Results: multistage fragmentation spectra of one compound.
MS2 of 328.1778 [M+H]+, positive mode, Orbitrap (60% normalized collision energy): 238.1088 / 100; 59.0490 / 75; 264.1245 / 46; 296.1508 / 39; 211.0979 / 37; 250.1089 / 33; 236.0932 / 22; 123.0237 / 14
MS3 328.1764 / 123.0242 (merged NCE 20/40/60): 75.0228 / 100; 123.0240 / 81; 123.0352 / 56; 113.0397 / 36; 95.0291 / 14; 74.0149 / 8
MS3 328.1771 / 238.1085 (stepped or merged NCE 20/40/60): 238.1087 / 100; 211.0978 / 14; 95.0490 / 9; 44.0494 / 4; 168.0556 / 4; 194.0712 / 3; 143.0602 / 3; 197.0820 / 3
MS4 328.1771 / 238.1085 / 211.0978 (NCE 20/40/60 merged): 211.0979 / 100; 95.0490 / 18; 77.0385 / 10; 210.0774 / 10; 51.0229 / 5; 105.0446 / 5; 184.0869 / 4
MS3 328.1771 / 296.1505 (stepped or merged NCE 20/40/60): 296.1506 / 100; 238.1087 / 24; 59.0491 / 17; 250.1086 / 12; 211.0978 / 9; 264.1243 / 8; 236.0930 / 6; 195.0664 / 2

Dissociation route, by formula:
C17H22N5O2+, minus C4H10O2 gives C13H12N5+, minus CHN gives C12H11N4+
C17H22N5O2+, minus CH4O gives C16H18N5O+
FORMULA	C17H21N5O2
SMILES	COCCN(CCOC)c1ncnc2c1cnn2-c1ccccc1
